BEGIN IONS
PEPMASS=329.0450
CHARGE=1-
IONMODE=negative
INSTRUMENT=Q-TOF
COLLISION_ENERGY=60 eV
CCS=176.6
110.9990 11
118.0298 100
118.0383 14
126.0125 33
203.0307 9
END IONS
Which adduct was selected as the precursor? [M-H]-. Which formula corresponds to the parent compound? C15H11ClN4O3. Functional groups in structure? aniline nitrogen, nitro, benzene ring, aryl chloride. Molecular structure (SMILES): O=[N+]([O-])c1cccc(-c2noc(CNc3ccc(Cl)cc3)n2)c1.
